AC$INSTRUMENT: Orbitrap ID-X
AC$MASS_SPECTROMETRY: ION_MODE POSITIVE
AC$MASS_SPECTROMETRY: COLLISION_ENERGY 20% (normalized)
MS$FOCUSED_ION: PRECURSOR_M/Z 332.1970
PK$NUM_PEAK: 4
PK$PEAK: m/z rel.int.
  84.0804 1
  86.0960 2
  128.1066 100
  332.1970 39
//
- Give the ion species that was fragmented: [M+H]+
- Elemental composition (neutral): C18H25N3O3
- What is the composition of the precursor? C18H26N3O3+
- Assign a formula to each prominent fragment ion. 128.1066 C7H14NO+
- Output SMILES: C1CCC(=O)N1c1ccccc1NC(=O)CN1CCCOC(C)C1
